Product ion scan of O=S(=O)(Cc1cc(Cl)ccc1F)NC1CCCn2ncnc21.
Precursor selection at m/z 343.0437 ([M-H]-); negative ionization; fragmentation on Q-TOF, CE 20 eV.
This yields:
Intense (> 30 %): 143.007, 275.070, 343.044
Moderate (5–30 %): 200.037, 200.965, 206.970, 259.075
Collision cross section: 172.3
